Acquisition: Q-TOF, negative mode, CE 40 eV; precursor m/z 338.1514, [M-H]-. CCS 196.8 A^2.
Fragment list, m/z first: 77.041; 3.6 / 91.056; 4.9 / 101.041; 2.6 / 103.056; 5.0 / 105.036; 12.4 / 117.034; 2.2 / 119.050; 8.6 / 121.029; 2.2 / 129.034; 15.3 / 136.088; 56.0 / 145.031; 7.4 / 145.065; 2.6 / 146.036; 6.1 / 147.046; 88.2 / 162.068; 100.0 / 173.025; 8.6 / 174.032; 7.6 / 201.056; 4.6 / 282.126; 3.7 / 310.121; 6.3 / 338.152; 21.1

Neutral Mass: 339.1583
Precursor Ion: C19H20N3O3-
Fragments: 173.025 C10H5O3-, 162.068 C8H8N3O-, 147.046 C9H7O2-, 145.031 C9H5O2-, 136.088 C7H10N3-, 129.034 C9H5O-, 119.050 C8H7O-, 105.036 C7H5O-
Formula: C19H21N3O3
Rdbe: 11
Groups: amide; benzene ring; pyrazole
Smiles: Cc1c(C2CC2)n[nH]c1NC(=O)C1CC1c1ccc2c(c1)OCCO2
